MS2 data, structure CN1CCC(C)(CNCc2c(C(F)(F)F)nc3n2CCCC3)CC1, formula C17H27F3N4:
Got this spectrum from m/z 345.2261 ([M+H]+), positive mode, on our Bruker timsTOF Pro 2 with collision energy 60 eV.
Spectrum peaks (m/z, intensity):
> 30 %: 203.079 [C9H10F3N2+]
5–30 %: 126.128 [C8H16N+]; 162.040 [C6H5F3N2+]; 163.060; 175.048 [C7H6F3N2+]; 183.074 [C9H9F2N2+]; 188.056 [C8H7F3N2+]
≤ 5 %: 112.113 [C7H14N+]
CCS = 175.8
